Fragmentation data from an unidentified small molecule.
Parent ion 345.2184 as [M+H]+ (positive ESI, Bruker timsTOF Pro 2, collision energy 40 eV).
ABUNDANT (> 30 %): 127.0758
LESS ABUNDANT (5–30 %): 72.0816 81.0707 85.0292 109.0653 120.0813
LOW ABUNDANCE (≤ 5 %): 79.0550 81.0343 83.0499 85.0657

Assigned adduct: [M+H]+. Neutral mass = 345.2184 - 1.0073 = 344.2111 Da.
The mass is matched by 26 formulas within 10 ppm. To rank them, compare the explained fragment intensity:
C17H29FN2O4 0.0 ppm, 100%
C13H28N8OS +1.3 ppm, 100%
C20H28N2O3 +3.3 ppm, 100%
C15H29ClN6O +5.8 ppm, 100%
Equal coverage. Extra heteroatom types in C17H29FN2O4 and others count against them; C20H28N2O3 stands (+3.3 ppm, RDBE 8).
Interpretation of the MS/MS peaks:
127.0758 C7H11O2+, loss of C13H18N2O
120.0813 C8H10N+, loss of C12H19NO3; phenylalanine immonium
109.0653 C7H9O+, loss of C13H20N2O2
85.0292 C4H5O2+, loss of C16H24N2O
81.0707 C6H9+, loss of C14H20N2O3
79.0550 C6H7+, loss of C14H22N2O3
72.0816 C4H10N+, loss of C16H19NO3
Bond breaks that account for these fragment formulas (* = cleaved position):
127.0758 *C(=O)CCC1CCCO1
120.0813 *NC(*)Cc1ccccc1
79.0550 *c1ccccc1
72.0816 *N1CCCC1
Verdict: O=C(CCC1CCCO1)NC(Cc1ccccc1)C(=O)N1CCCC1 (formula C20H28N2O3).
